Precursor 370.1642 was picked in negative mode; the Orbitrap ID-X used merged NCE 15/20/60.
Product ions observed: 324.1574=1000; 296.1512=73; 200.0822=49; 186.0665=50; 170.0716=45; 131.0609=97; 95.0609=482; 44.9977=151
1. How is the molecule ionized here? [M+HCOO]-
2. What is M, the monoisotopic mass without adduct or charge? 325.1651
3. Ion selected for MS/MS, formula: C17H20N7O3-
4. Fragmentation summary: 324.1574 C16H18N7O-, 95.0609 C5H7N2-
5. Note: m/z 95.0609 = C5H7N2-
6. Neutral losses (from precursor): CH2O2 (formic acid from the adduct) to 324.1574
7. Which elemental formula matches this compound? C16H19N7O
8. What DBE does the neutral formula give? 11
9. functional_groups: amide; benzene ring; pyrazole
10. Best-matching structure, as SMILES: Cc1cc(C)n(CCNC(=O)c2ccc(C)c(-n3cnnn3)c2)n1
11. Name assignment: EiM08-40251
